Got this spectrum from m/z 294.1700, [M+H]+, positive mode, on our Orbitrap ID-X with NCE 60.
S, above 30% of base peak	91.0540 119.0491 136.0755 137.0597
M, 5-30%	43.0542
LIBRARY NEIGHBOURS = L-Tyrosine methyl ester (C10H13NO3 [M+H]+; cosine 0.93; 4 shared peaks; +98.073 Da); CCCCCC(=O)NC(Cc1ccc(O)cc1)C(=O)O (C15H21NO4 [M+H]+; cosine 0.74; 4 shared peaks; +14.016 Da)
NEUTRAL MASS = 293.1627
CANDIDATE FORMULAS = C16H23NO4 (+0.1 ppm), C13H24FNO5 (-3.8 ppm), C17H19N5 (-4.5 ppm); 9 CHNOPSFCl formulas within 5 ppm
FORMULA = C16H23NO4
DIAGNOSTIC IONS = 136.0755 = tyrosine immonium, 91.0540 = benzyl/tropylium
NAME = Defensamide
SMILES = c1cc(O)ccc1CC(NC(=O)CCCCC)C(=O)OC
